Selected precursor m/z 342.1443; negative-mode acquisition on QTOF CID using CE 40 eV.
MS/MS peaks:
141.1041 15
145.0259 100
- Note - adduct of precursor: [M-H]-
- Formulas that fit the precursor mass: C16H20F3N3O2 (+2.4 ppm), C14H25F3NO3P (-2.4 ppm), C19H19F2N3O (+5.7 ppm), C18H27ClFNS (-6.1 ppm), C14H19F6N3 (+9.5 ppm); 51 CHNOPSFCl formulas within 10 ppm
- So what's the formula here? C16H20F3N3O2
- Major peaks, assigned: 145.0259 C7H4F3-, 141.1041 C7H13N2O-
- Name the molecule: 4-acetyl-N-[2-(3,4,5-trifluorophenyl)ethyl]-1,4-diazepane-1-carboxamide
- Compound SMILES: C1CN(C(C)=O)CCN(C(=O)NCCc2cc(F)c(F)c(F)c2)C1
